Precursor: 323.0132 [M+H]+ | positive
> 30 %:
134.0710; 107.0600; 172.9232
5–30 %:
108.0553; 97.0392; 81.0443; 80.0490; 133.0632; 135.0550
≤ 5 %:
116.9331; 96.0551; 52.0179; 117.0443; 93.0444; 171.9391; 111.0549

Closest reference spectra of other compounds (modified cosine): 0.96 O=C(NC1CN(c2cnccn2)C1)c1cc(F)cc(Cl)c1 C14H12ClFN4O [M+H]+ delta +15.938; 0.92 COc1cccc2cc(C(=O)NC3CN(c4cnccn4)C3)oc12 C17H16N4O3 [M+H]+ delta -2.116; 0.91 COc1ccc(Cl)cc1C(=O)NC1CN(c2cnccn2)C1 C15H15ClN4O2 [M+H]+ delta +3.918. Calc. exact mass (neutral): 322.0065. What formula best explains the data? C12H11BrN4O2. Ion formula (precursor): C12H12BrN4O2+. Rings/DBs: 9. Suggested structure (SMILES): C1C(NC(=O)c2ccc(Br)o2)CN1c1cnccn1. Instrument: Orbitrap ID-X. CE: 60% (normalized).
